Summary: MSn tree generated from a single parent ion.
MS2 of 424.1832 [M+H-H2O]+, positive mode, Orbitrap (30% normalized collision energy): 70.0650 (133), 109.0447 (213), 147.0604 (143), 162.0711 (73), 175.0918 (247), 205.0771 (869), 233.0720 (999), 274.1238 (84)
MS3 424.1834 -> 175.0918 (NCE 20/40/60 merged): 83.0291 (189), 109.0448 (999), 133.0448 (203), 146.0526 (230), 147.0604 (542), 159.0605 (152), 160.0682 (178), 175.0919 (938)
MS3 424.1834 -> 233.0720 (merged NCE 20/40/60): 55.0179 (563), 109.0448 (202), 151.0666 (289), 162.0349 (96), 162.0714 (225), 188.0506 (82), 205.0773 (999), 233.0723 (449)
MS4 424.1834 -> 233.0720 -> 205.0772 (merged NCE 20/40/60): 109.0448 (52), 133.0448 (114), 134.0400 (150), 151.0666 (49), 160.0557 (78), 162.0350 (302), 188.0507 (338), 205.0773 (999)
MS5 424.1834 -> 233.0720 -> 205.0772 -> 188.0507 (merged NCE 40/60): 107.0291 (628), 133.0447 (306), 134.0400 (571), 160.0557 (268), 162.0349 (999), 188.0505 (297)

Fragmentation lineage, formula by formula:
C24H24F2N3O2+ -(C12H12FN3O2)-> C12H12F+
C24H24F2N3O2+ -(C12H14FN)-> C12H10FN2O2+ -(CO)-> C11H10FN2O+ -(H3N)-> C11H7FNO+
1. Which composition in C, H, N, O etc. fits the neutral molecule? C24H25F2N3O3
2. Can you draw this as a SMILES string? Cc1cc(-c2noc(CCC(=O)N3CCCC3CC(O)c3ccc(F)cc3)n2)ccc1F
